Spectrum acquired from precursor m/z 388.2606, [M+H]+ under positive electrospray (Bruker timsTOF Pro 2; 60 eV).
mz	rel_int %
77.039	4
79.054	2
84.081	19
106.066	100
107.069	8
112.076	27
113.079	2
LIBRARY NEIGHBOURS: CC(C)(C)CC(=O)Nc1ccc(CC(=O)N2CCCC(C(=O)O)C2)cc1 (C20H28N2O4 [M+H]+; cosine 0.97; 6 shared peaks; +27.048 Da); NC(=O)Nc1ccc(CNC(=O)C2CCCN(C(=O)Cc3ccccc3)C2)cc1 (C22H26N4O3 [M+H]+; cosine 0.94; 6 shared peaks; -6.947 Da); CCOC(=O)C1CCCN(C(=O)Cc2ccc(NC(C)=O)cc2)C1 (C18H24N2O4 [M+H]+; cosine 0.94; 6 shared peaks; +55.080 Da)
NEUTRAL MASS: 387.2522
FORMULA: C22H33N3O3
PRECURSOR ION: C22H34N3O3+
GROUPS: amide, tertiary amine, benzene ring, piperidine, morpholine
SMILES: CC(C)(C)C(=O)N1CCC(C(=O)Nc2ccc(CN3CCOCC3)cc2)CC1
